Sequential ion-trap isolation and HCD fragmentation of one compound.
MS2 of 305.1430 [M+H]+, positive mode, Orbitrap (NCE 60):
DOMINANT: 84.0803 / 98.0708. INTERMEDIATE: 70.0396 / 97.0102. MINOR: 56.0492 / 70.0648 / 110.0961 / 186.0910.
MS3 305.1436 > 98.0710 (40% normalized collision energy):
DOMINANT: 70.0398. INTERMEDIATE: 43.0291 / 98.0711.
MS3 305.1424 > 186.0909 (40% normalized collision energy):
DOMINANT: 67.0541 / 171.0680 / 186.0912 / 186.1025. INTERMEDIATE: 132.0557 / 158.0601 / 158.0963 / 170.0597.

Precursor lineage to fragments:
C15H21N4OS+ -(C11H13NOS)-> C4H8N3+
Chemical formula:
C15H20N4OS
Tentative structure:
CCn1cnnc1C1CCCCN1C(=O)Cc1ccsc1
Compound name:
1-[2-(4-ETHYL-4H-1,2,4-TRIAZOL-3-YL)PIPERIDIN-1-YL]-2-(THIOPHEN-3-YL)ETHAN-1-ONE
